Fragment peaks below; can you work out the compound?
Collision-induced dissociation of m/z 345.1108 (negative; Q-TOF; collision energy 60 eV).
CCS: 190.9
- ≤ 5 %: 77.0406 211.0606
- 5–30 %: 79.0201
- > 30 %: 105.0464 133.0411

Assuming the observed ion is [M-H]-, M is 345.1108 + 1.0073 = 346.1181 Da.
Mass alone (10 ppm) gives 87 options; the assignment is C18H14N6O2, error +0.7 ppm, RDBE 15.
Formulas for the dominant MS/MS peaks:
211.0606 C11H7N4O-, loss of C7H6N2O
133.0411 C7H5N2O-, loss of C11H8N4O
105.0464 C6H5N2-, loss of C12H8N4O2
77.0406 C6H5-, loss of C12H8N6O2
Fragment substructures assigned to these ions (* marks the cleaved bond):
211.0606 *C(=O)Nc1ccc(Nc2ncccn2)cc1
133.0411 *c1cn[nH]c1-c1ccco1
105.0464 *Nc1ccc(N*)cc1
77.0406 *c1ccc(*)cc1
This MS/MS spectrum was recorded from c1cc(NC(=O)c2cn[nH]c2-c2ccco2)ccc1Nc1ncccn1, which has the formula C18H14N6O2.
